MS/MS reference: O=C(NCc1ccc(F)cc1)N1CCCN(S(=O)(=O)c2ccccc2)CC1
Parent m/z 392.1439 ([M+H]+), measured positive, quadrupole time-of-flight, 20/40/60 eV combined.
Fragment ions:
# +++, over 30%
241.101
# ++, 5 to 30%
109.046 / 99.093 / 77.039 / 141.001 / 392.144 / 267.080 / 243.099
# +, up to 5%
213.070 / 68.050 / 70.066 / 85.076
Collision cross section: 186.2
